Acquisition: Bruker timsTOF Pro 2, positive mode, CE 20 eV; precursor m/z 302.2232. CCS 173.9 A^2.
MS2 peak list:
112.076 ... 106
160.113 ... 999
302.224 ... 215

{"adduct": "[M+H]+", "formula": "C18H27N3O", "smiles": "CN(Cc1ccccc1N1CCCC1)C(=O)C1CCNCC1"}
